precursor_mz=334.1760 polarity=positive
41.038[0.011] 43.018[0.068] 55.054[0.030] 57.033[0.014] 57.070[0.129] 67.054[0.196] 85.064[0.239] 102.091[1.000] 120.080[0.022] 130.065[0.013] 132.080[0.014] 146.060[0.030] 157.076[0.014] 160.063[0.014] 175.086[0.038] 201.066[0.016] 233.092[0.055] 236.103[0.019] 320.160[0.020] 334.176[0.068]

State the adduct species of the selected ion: [M+H]+
What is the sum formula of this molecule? C17H23N3O4
What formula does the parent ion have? C17H24N3O4+
Annotated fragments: 233.092 C12H13N2O3+; 175.086 C10H11N2O+; 146.060 C9H8NO+; 102.091 C5H12NO+; 85.064 C5H9O+; 67.054 C5H7+; 57.070 C4H9+; 43.018 C2H3O+
Which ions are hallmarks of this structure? 57.070 = butyl cation
What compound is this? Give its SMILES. COC(=O)N1CCc2ccc(NC(=O)NC3CCOCC3)cc2C1
Instrument: Orbitrap ID-X
Collision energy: NCE 20/30/60 merged
